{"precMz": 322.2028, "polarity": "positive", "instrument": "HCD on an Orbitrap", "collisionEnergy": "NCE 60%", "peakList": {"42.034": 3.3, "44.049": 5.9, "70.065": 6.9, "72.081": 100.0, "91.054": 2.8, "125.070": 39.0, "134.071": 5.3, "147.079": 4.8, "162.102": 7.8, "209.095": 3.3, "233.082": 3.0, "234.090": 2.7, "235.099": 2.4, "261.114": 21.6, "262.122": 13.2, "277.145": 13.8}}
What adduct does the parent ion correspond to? [M+H]+
Empirical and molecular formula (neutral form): C19H23N5
Give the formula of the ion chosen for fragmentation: C19H24N5+
Interpreted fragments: 277.145 C17H17N4+, 261.114 C16H13N4+, 72.081 C4H10N+
Write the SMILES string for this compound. CC(C)c1cc(NCCN(C)C)n2c(nc3ccccc32)c1C#N
